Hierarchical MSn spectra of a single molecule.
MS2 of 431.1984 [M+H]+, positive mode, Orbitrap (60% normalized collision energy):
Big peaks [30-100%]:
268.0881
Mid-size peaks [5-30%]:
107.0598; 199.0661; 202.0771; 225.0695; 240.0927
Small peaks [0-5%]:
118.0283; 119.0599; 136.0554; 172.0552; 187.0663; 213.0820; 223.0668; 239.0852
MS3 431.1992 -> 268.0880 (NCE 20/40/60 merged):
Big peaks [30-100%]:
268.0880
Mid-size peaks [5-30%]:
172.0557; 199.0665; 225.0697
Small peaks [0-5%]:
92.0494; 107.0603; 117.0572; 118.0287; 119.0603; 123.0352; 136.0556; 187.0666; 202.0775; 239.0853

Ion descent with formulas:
C24H24FN6O+ -(C9H13N3)-> C15H11FN3O+
{"formula": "C24H23FN6O", "smiles": "Cc1nn(-c2ccc(F)cc2)c(-n2cccc2)c1C(=O)N1CCN(c2ccccn2)CC1", "name": "1-[1-(4-FLUOROPHENYL)-3-METHYL-5-(1H-PYRROL-1-YL)-1H-PYRAZOLE-4-CARBONYL]-4-(PYRIDIN-2-YL)PIPERAZINE"}
